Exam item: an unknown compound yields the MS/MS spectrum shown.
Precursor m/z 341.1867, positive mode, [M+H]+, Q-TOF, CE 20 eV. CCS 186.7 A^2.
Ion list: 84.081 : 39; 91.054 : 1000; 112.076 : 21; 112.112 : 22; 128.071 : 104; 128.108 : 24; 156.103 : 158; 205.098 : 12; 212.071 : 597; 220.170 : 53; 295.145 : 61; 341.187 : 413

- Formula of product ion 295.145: C18H19N2O2+
- Fingerprint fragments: 91.054 = benzyl/tropylium; 84.081 = tetrahydropyridinium (piperidine type)
- MolecularFormula: C20H24N2O3
- Enter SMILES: n1cc(C(=O)N2CCCC(OCC)C2)ccc1OCc1ccccc1
